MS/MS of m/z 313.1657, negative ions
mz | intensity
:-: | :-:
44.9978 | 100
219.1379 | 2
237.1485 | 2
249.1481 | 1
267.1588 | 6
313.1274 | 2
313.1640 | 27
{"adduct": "[M+HCOO]-", "formula": "C15H24O4", "smiles": "C12(O)COC(O)C13CC3(C)C1CC(C)(C)CC1C2O", "instrument": "Orbitrap ID-X", "collision_energy": "merged NCE 15/20/60"}
